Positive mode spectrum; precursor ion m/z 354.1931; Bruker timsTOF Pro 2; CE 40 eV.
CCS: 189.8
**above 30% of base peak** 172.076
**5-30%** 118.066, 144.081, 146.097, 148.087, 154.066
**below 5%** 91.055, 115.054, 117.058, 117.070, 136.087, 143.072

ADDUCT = [M+H]+
NEUTRAL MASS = 353.1852
PRECURSOR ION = C19H24N5O2+
FRAGMENTS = 172.076 C11H10NO+, 154.066 C11H8N+, 148.087 C8H10N3+, 146.097 C10H12N+, 144.081 C10H10N+
FORMULA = C19H23N5O2
RDBE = 11
GROUPS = amide, alcohol, benzene ring, indole
SMILES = CCn1c(C(=O)NCC2CC(c3nnc[nH]3)CC2O)cc2ccccc21
